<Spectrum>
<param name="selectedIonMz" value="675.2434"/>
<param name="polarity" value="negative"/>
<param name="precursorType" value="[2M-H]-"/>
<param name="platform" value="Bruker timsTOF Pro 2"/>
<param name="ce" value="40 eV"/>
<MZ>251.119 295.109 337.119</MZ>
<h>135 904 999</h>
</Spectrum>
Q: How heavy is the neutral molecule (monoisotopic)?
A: 338.1267
Q: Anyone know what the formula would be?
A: C19H18N2O4
Q: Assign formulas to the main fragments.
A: 337.119 C19H17N2O4-; 295.109 C17H15N2O3-; 251.119 C16H15N2O-
Q: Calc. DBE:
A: 12
Q: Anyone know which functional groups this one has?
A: carboxylic acid, amide, benzene ring
Q: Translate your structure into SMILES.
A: CC(=O)N1c2ccccc2CC1C(=O)NCc1cccc(C(=O)O)c1
